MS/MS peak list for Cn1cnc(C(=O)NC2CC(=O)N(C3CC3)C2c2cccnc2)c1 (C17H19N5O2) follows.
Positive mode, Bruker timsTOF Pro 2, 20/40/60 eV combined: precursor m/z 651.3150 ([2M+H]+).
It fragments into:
strong (>30%): 201.103 326.162
medium (5-30%): 109.040 126.066 173.109
